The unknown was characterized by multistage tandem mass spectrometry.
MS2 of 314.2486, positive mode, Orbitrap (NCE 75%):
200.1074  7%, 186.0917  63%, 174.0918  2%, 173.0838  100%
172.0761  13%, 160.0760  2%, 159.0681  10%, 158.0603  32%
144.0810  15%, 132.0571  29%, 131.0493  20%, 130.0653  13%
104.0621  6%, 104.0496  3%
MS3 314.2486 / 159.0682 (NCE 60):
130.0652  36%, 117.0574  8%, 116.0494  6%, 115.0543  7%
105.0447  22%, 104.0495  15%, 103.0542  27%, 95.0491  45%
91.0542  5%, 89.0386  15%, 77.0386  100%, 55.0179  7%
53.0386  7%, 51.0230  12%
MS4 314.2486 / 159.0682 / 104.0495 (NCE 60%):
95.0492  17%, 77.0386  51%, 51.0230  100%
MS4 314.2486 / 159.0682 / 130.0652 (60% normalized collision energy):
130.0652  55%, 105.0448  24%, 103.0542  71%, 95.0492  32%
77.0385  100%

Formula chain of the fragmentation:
C21H32NO+, minus C11H23 gives C10H9NO+, minus CHO gives C9H8N+
adduct: [M+H]+
formula: C21H31NO
class: Quinolines and derivatives / Quinolones and derivatives
smiles: CCCCCCCCCCCc1cc(=O)c2ccccc2n1C
name: 1-Methyl-2-undecylquinolin-4(1H)-one
